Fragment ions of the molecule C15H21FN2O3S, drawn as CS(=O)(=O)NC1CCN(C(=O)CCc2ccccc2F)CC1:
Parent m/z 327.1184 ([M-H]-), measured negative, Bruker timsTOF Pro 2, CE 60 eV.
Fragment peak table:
63.9626,46 O2S- / 77.9775,4 CH2O2S- / 78.9732,42 HNO2S- / 78.9857,29 CH3O2S- / 93.9972,100 CH4NO2S- / 120.0128,37 C3H6NO2S- / 144.0450,28 C9H6NO- / 146.0613,21 C9H8NO- / 162.0460,30 C5H10N2O2S- / 177.0706,42 C6H13N2O2S-
CCS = 182.3
